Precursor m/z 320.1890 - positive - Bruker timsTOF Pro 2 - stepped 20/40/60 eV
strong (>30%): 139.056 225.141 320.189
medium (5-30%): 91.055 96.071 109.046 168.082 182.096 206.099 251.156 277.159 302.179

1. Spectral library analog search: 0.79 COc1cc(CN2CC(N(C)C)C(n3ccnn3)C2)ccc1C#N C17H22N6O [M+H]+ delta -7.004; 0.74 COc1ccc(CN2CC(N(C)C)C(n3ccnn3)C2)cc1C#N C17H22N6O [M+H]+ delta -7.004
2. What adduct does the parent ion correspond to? [M+H]+
3. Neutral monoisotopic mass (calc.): 319.1808
4. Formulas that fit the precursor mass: C16H22FN5O (+2.8 ppm), C16H25N5S (-4.2 ppm), C10H24F3N5O3 (-4.4 ppm), C19H21N5 (+6.4 ppm); 17 CHNOPSFCl formulas within 10 ppm
5. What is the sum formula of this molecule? C16H22FN5O
6. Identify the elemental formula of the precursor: C16H23FN5O+
7. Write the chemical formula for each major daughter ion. 302.179 C16H21FN5+, 251.156 C14H20FN2O+, 225.141 C12H18FN2O+, 206.099 C12H13FNO+, 168.082 C9H11FNO+, 139.056 C8H8FO+, 109.046 C7H6F+
8. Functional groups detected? alcohol; tertiary amine; benzene ring; pyrrolidine; aryl fluoride
9. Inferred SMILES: CN(C)C1CN(Cc2cc(CO)ccc2F)CC1n1ccnn1
